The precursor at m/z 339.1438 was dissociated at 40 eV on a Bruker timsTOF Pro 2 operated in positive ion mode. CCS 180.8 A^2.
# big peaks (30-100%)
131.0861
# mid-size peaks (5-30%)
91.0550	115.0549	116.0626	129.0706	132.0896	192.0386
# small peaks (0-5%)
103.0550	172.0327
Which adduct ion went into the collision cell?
[M+H]+
Q: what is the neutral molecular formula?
C16H17F3N4O
Please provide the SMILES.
O=C(NCc1ccc(C2CC2)cc1)Nc1cnn(CC(F)(F)F)c1
